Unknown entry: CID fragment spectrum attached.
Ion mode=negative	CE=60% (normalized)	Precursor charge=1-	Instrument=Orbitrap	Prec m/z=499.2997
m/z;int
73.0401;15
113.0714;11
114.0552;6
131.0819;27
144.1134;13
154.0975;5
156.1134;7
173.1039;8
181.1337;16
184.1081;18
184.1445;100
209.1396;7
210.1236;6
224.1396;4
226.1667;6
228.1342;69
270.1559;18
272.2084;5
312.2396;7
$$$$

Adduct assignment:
[M-H]-
Proposed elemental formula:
C21H40N8O6
Name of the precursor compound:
Tuftsin
Enter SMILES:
CC(O)C(N)C(=O)NC(CCCCN)C(=O)N1CCCC1C(=O)NC(CCCN=C(N)N)C(=O)O
